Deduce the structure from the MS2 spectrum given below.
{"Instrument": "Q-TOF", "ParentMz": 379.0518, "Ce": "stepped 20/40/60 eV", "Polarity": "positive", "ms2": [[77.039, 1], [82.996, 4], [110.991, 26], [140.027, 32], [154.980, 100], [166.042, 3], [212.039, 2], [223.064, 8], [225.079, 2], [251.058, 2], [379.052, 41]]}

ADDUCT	[M+H]+
NEUTRAL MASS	378.0441
PRECURSOR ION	C17H16ClN2O4S+
FRAGMENTS	154.980 C6H3O3S+; 140.027 C7H7ClN+; 110.991 C5H3OS+
FORMULA	C17H15ClN2O4S
RDBE	11
GROUPS	carboxylic acid, amide, lactam, benzene ring, thiophene, aryl chloride
SMILES	CN(C(=O)c1ccc(C(=O)O)s1)C1CCN(c2ccccc2Cl)C1=O
